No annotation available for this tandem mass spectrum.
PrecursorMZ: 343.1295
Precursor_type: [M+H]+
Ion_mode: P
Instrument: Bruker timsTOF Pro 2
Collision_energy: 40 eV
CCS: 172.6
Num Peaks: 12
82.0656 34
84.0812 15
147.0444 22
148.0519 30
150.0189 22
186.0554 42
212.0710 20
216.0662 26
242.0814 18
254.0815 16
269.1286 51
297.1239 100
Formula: C18H18N2O5
Groups: carboxylic acid; amide; benzene ring; pyridine
Smiles: CCN(CC1COc2ccccc2O1)C(=O)c1ccc(C(=O)O)nc1
